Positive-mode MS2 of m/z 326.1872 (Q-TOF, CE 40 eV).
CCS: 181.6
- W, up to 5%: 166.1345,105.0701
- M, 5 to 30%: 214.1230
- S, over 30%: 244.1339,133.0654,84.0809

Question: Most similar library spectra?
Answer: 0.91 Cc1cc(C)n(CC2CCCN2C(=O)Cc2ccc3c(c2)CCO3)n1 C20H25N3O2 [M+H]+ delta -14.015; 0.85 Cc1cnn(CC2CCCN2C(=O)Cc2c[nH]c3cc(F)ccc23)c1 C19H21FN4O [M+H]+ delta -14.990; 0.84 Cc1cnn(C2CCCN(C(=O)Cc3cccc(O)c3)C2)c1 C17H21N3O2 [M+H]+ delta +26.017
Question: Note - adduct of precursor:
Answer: [M+H]+
Question: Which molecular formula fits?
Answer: C19H23N3O2
Question: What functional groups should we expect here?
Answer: amide; benzene ring; pyrrolidine; pyrazole
Question: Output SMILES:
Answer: Cc1cnn(CC2CCCN2C(=O)Cc2ccc3c(c2)CCO3)c1
Question: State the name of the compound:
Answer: 2-(2,3-dihydro-1-benzofuran-5-yl)-1-{2-[(4-methyl-1H-pyrazol-1-yl)methyl]pyrrolidin-1-yl}ethan-1-one
